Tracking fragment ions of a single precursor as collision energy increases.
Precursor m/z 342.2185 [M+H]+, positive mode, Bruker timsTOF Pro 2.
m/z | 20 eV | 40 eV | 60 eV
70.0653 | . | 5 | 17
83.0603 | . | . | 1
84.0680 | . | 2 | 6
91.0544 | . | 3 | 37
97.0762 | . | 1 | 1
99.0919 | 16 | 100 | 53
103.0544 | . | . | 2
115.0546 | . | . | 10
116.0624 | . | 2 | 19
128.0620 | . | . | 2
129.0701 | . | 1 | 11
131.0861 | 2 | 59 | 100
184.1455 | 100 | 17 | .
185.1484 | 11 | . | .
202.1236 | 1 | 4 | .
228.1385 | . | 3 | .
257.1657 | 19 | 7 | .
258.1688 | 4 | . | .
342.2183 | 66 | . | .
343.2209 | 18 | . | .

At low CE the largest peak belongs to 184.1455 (C9H18N3O+); by high CE, 131.0861 (C10H11+) is largest.
1. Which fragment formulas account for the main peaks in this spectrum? 257.1657 C16H21N2O+; 184.1455 C9H18N3O+; 131.0861 C10H11+; 129.0701 C10H9+; 116.0624 C9H8+; 99.0919 C5H11N2+; 91.0544 C7H7+; 70.0653 C4H8N+
2. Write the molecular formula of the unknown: C20H27N3O2
3. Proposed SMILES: O=C(CN1CCN(C(=O)Cc2ccc3c(c2)CCC3)CC1)NC1CC1
